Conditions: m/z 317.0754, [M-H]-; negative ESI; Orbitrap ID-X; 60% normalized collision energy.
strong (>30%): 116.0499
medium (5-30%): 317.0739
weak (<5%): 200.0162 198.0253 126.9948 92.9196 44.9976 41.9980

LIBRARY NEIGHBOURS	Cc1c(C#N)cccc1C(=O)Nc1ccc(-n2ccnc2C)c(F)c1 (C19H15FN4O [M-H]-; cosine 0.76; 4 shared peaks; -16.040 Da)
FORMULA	C19H14N2OS
RDBE	14
SMILES	O=c1[nH]c(Cc2ccccc2)nc2scc(-c3ccccc3)c12
NAME	2-benzyl-5-phenylthieno[2,3-d]pyrimidin-4(3H)-one
